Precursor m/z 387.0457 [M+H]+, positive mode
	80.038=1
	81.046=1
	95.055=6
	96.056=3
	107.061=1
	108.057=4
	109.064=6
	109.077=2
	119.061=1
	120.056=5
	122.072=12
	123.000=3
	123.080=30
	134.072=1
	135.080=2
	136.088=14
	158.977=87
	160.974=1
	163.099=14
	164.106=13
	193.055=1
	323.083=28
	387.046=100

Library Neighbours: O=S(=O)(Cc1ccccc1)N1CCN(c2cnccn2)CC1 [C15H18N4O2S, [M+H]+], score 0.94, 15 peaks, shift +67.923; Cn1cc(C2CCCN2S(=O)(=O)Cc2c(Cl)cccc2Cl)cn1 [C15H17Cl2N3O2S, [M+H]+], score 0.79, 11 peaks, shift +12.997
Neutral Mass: 386.0371
Candidate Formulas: C20H13Cl2FN2O (-1.2 ppm), C13H10Cl2F2N8 (+2.8 ppm), C15H16Cl2N4O2S (+3.4 ppm); 226 CHNOPSFCl formulas within 10 ppm
Formula: C15H16Cl2N4O2S
Smiles: O=S(=O)(Cc1c(Cl)cccc1Cl)N1CCN(c2cnccn2)CC1
Instrument: Bruker timsTOF Pro 2
Collision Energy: stepped 20/40/60 eV
Ccs: 179.3
